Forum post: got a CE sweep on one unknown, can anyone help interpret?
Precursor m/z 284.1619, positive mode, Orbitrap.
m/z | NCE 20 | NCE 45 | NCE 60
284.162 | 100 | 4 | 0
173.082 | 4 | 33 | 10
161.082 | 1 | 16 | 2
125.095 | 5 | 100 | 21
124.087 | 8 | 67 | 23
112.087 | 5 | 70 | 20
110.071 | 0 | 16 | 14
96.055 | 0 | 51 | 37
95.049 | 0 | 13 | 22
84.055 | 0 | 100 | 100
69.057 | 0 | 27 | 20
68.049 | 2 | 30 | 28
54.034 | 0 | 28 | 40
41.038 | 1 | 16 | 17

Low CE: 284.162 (C14H18N7+) most intense. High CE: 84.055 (C3H6N3+) most intense.
What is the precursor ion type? [M+H]+
What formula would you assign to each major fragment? 173.082 C9H9N4+; 161.082 C8H9N4+; 125.095 C6H11N3+; 124.087 C6H10N3+; 112.087 C5H10N3+; 110.071 C5H8N3+; 96.055 C4H6N3+; 84.055 C3H6N3+
Give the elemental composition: C14H17N7
What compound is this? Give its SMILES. CCn1nnc(C)c1CNc1cnn(-c2ccccc2)n1
